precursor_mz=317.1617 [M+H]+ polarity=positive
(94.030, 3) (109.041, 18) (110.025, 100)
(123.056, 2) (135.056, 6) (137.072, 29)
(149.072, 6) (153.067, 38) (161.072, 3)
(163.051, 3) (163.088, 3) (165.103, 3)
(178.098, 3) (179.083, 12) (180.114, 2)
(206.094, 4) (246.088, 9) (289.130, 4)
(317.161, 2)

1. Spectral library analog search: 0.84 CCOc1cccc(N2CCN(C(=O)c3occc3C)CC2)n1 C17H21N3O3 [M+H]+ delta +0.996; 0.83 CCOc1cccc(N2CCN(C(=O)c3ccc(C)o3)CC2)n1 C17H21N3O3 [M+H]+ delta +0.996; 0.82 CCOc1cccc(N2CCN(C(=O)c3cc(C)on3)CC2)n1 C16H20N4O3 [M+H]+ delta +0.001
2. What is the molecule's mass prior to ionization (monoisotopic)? 316.1535
3. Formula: C16H20N4O3
4. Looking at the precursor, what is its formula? C16H21N4O3+
5. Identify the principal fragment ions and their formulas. 153.067 C7H9N2O2+; 137.072 C7H9N2O+; 110.025 C5H4NO2+
6. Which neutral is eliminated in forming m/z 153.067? C9H12N2O
7. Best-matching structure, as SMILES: CCOc1cccc(N2CCN(C(=O)c3ncoc3C)CC2)n1
8. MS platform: Bruker timsTOF Pro 2
9. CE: 40 eV
10. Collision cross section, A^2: 173.4
